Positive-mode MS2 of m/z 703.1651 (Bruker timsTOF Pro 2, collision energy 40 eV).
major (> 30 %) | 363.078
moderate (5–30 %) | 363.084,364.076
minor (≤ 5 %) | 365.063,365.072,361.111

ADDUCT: [2M+Na]+
NEUTRAL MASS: 340.0882
FORMULA: C18H16N2O3S
PRECURSOR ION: C36H32N4NaO6S2+
